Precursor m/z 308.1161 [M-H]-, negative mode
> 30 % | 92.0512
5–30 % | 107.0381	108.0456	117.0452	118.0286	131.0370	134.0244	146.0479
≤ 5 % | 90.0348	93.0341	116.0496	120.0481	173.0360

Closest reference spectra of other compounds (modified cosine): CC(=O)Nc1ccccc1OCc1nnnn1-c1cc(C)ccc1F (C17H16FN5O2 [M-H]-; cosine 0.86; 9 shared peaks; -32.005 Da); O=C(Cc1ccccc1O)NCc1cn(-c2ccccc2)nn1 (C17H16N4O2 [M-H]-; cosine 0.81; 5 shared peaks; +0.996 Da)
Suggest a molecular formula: C16H15N5O2
For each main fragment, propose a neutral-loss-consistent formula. 134.0244 C7H4NO2-, 118.0286 C7H4NO-, 116.0496 C8H6N-, 108.0456 C6H6NO-, 92.0512 C6H6N-
Proposed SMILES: CC(=O)Nc1ccccc1OCc1nnnn1-c1ccccc1
Instrument: Bruker timsTOF Pro 2
Energy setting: 60 eV
Collision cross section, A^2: 168.2
